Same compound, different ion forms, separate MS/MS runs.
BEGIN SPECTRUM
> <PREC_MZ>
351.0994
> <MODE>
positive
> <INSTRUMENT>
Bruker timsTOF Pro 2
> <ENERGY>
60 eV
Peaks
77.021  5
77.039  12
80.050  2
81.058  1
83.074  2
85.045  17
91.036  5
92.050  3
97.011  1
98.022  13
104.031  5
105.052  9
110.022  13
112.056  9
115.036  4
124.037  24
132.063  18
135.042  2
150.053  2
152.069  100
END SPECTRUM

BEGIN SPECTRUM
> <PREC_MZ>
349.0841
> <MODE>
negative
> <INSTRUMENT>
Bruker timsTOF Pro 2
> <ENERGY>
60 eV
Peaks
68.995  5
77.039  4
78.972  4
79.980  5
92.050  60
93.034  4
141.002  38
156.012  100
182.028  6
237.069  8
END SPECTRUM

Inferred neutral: 350.0921 from 351.0994 as [M+H]+, 350.0914 from 349.0841 as [M-H]-
1. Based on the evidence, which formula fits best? C14H17F3N2O3S
2. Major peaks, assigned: from the [M+H]+ precursor, 152.069 C6H9F3N+; 132.063 C6H8F2N+; 124.037 C4H5F3N+; 110.022 C3H3F3N+; 98.022 C2H3F3N+
3. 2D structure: CC(=O)N1CC(NS(=O)(=O)c2ccccc2)CCC1C(F)(F)F
4. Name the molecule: N-[1-acetyl-6-(trifluoromethyl)piperidin-3-yl]benzenesulfonamide
